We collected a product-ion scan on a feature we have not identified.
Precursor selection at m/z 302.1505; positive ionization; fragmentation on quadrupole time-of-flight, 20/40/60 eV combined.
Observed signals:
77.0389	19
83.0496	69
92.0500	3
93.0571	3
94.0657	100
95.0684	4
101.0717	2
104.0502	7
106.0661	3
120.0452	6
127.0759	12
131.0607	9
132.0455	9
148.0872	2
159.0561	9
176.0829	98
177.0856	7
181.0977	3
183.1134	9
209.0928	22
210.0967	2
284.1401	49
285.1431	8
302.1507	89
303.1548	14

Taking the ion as [M+H]+, the neutral mass is 302.1505 - 1.0073 = 301.1432 Da.
Of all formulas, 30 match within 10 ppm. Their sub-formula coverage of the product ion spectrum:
C16H19N3O3 +1.9 ppm, 92%
C10H20N7O2P +5.4 ppm, 90%
C9H16FN9O2 +7.1 ppm, 92%
Rather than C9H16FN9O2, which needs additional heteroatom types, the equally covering C16H19N3O3 is selected (+1.9 ppm, RDBE 9).
Formulas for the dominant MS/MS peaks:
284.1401 C16H18N3O2+, loss of water (H2O)
209.0928 C10H13N2O3+, loss of C6H7N
176.0829 C9H10N3O+, loss of C7H10O2
159.0561 C9H7N2O+, loss of C7H13NO2
94.0657 C6H8N+, loss of C10H12N2O3
83.0496 C5H7O+, loss of C11H13N3O2
77.0389 C6H5+, loss of C10H15N3O3; phenyl
Bond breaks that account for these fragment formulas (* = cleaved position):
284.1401 *CCC(CC*)Cc1nc(CC(=O)Nc2ccccc2)no1
209.0928 *C(=O)Cc1noc(CC2CCOCC2)n1
94.0657 *Nc1ccccc1
83.0496 *C1CCOCC1
Our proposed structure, O=C(Cc1noc(CC2CCOCC2)n1)Nc1ccccc1, matches the formula C16H19N3O3.
Heads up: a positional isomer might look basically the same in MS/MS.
